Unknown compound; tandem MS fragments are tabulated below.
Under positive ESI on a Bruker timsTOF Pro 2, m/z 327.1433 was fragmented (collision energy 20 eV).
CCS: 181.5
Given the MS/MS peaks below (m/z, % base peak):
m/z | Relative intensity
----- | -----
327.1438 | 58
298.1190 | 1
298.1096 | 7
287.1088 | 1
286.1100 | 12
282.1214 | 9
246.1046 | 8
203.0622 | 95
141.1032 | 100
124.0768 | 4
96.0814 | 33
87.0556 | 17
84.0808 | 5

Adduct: [M+H]+
Formula: C15H17F3N4O
Groups: amide, tertiary amine, aniline nitrogen, nitrile, benzene ring, piperidine, trifluoromethyl
Smiles: N#Cc1ccc(C(F)(F)F)c(NC2CCN(CC(N)=O)CC2)c1
